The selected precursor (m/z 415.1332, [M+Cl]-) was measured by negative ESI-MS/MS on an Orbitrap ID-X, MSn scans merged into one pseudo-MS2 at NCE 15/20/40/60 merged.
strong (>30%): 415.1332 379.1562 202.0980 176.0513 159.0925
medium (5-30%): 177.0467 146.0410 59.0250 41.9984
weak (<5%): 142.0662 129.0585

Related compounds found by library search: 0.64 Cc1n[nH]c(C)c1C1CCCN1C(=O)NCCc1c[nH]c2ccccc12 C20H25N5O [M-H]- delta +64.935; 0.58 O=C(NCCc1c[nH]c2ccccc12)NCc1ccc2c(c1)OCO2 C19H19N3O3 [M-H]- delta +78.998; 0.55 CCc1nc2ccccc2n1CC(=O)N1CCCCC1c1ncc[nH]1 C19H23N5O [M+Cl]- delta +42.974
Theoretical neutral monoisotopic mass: 380.1649
Assigned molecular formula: C21H21FN4O2
Which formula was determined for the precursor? C21H21ClFN4O2-
Annotate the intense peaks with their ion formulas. 379.1562 C21H20FN4O2-; 202.0980 C11H12N3O-; 177.0467 C9H6FN2O-; 176.0513 C10H7FNO-; 159.0925 C10H11N2-; 146.0410 C9H5FN-; 59.0250 CH3N2O-; 41.9984 CNO-
What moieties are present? lactam; urea; benzene ring; indole; aryl fluoride
Q: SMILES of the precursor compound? c1(N2CC(NC(=O)NCCc3c[nH]c4ccccc34)CC2=O)ccc(F)cc1
